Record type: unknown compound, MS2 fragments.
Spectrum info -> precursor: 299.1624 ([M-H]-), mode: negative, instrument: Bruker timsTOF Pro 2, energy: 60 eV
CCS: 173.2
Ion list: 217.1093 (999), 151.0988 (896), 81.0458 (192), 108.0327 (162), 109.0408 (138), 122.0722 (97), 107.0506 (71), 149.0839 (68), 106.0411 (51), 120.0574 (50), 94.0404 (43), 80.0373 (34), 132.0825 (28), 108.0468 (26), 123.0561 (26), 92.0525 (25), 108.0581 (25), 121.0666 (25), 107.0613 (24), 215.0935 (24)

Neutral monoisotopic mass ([M-H]-): 299.1624 + 1.0073 = 300.1697 Da
10 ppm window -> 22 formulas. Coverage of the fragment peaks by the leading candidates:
C15H20N6O -0.6 ppm, 99%
C14H24N2O5 +3.8 ppm, 98%
C12H21FN6O2 -4.4 ppm, 66%
C15H20N6O and C14H24N2O5 tie on the fragments. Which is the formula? C15H20N6O (-0.6 ppm, RDBE 9).
Going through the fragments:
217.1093 C11H13N4O-, loss of C4H6N2
151.0988 C7H11N4-, loss of C8H8N2O
149.0839 C7H9N4-, loss of C8H10N2O
122.0722 C6H8N3-, loss of C9H11N3O
120.0574 C6H6N3-, loss of C9H13N3O
109.0408 C5H5N2O-, loss of C10H14N4
106.0411 C5H4N3-, loss of C10H15N3O
94.0404 C4H4N3-, loss of C11H15N3O
81.0458 C4H5N2-, loss of C11H14N4O
Explained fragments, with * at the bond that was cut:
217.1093 *C(=O)N1CCC(c2nncn2C2CC2)CC1
151.0988 *N1CCC(c2nncn2*)CC1
149.0839 *N1CCC(c2nncn2*)CC1
122.0722 *C(*)c1nncn1C1CC1
Output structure Cc1[nH]ncc1C(=O)N1CCC(c2nncn2C2CC2)CC1, formula C15H20N6O.
